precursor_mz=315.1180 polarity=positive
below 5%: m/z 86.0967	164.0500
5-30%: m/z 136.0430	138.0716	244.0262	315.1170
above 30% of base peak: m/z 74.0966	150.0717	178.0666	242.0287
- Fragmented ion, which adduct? [M+H]+
- Which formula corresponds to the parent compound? C14H19FN2O3S
- Key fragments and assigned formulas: 242.0287 C10H9FNO3S+; 178.0666 C10H9FNO+; 150.0717 C9H9FN+; 138.0716 C8H9FN+; 136.0430 C4H10NO2S+; 74.0966 C4H12N+
- In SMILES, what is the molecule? N(CC)(CC)S(=O)(=O)CC(=O)N1CCc2ccc(F)cc21
- Instrument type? Bruker timsTOF Pro 2
- Energy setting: 20 eV
- Collision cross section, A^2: 168.9
